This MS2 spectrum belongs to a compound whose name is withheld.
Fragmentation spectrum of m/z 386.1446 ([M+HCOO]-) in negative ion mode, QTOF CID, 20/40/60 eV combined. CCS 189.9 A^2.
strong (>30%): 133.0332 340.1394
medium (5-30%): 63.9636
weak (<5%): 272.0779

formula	C17H24FNO3S
smiles	CC(C)(NC(=O)CCS(=O)(=O)C1CCCC1)c1cccc(F)c1
